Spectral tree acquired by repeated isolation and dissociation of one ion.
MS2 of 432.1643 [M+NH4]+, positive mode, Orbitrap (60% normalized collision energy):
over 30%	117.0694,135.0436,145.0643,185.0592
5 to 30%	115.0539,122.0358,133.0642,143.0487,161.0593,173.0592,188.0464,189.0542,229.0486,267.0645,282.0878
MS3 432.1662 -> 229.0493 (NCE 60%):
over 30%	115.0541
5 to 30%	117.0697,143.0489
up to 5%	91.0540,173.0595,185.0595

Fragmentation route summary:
C22H26NO8+ -(C9H17NO4)-> C13H9O4+
Question: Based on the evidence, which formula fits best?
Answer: C22H22O8
Question: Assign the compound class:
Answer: Lignans, neolignans and related compounds > Lignan lactones > Podophyllotoxins
Question: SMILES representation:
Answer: COc1cc(C2c3cc4c(cc3C(O)C3COC(=O)C23)OCO4)cc(OC)c1OC
Question: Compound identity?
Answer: podophyllotoxin
